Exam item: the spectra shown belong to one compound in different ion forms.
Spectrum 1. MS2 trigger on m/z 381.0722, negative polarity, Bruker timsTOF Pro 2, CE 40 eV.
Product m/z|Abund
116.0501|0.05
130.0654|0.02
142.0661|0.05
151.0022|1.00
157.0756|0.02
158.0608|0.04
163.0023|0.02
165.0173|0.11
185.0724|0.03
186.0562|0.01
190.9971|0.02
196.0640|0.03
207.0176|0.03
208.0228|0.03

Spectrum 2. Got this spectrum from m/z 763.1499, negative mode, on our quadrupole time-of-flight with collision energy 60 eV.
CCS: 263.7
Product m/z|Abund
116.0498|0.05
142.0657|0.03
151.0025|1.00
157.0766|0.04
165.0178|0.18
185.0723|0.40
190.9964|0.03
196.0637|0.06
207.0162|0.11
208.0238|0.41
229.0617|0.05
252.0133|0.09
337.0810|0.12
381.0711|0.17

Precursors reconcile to 382.0795 from 381.0722 as [M-H]-; 382.0786 from 763.1499 as [2M-H]-.
- Elemental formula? C20H15FN2O3S
- What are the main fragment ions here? from the [M-H]- precursor, 185.0724 C11H9N2O-; 158.0608 C10H8NO-; 151.0022 C8H4FS-; 142.0661 C10H8N-; 116.0501 C8H6N-
- Give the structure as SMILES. O=C(NC(Cc1c[nH]c2ccccc12)C(=O)O)c1cc2cc(F)ccc2s1
